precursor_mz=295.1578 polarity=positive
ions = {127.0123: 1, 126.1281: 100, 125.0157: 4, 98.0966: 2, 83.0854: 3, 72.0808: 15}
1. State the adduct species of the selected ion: [M+H]+
2. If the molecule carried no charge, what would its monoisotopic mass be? 294.1499
3. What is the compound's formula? C16H23ClN2O
4. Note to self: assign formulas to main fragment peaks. 126.1281 C8H16N+; 125.0157 C7H6Cl+; 72.0808 C4H10N+
5. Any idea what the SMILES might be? c1(CNC(=O)C(C)N2CCCCCC2)ccc(Cl)cc1
6. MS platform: Bruker timsTOF Pro 2
7. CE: 60 eV
8. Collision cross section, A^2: 174.5
